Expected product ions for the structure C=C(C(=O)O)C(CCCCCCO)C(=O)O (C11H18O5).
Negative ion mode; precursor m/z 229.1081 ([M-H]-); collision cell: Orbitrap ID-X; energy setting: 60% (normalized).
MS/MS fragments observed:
41.0030 452 C2HO-
43.0186 776 C2H3O-
55.0186 552 C3H3O-
57.0342 455 C3H5O-
69.0344 112 C4H5O-
71.0499 109 C4H7O-
83.0499 255 C5H7O-
137.0968 215 C9H13O-
139.1126 999 C9H15O-
